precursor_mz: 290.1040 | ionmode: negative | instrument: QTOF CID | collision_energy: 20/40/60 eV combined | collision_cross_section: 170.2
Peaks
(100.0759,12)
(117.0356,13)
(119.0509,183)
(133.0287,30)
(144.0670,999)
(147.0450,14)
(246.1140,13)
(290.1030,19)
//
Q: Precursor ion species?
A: [M-H]-
Q: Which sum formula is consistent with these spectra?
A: C15H17NO5
Q: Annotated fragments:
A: 144.0670 C6H10NO3-; 119.0509 C8H7O-
Q: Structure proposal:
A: O=C(O)CC1CN(C(=O)C2COc3ccccc32)CCO1
